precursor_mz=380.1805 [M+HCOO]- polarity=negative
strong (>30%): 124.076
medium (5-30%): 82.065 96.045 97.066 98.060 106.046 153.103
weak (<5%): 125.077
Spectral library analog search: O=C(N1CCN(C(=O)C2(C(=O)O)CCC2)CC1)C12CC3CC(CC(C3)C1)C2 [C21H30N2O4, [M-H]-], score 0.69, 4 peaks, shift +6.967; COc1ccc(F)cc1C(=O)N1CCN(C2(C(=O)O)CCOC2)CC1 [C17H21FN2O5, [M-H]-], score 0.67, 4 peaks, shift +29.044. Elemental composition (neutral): C15H24F3N3O2. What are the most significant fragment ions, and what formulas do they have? 124.076 C7H10NO-, 97.066 C6H9O-, 96.045 C5H6NO-. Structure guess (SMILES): CCC(C)C(NC(=O)N1CC(NC(=O)C2CCC2)C1)C(F)(F)F. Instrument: Bruker timsTOF Pro 2. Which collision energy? 60 eV. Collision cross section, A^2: 196.4.
